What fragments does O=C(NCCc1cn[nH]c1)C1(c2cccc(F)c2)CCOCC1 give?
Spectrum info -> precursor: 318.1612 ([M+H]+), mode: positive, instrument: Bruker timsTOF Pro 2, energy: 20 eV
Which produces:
m/z=109.0457 | height=22 | label=C7H6F+
m/z=112.0876 | height=58 | label=C5H10N3+
m/z=135.0613 | height=35 | label=C9H8F+
m/z=149.0775 | height=55 | label=C10H10F+
m/z=161.0769 | height=81 | label=C11H10F+
m/z=179.0874 | height=1000 | label=C11H12FO+
m/z=318.1616 | height=504 | label=C17H21FN3O2+
Collision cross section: 167.1
